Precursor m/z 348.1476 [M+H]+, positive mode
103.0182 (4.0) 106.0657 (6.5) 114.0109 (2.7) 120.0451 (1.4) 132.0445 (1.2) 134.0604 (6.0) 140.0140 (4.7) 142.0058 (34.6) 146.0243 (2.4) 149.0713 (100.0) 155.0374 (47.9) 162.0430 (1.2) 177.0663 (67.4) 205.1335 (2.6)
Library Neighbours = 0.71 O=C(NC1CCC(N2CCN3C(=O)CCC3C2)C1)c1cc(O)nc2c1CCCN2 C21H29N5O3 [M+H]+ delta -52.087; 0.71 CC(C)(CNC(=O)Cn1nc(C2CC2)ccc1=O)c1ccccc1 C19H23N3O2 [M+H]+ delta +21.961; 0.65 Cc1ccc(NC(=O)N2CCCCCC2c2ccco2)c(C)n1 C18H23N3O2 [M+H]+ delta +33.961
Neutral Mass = 347.1401
Formula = C18H22ClN3O2
Smiles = CN(C(=O)c1cc(Cl)cn1C)c1ccc(C(=O)NC(C)(C)C)cc1
Instrument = Bruker timsTOF Pro 2
Collision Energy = 40 eV
Ccs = 192.3
